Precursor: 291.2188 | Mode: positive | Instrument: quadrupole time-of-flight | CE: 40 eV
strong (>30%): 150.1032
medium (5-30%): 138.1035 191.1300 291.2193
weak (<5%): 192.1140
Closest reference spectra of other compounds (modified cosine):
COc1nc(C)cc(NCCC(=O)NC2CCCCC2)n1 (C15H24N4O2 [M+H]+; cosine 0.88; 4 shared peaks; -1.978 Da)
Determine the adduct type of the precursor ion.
[M+H]+
Molecule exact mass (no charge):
290.2107
From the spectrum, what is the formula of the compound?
C16H26N4O
Major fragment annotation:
191.1300 C10H15N4+; 150.1032 C8H12N3+; 138.1035 C7H12N3+
Present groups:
amide, pyrimidine
Canonical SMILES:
CCc1cc(NCCC(=O)NC2CCCCC2)nc(C)n1
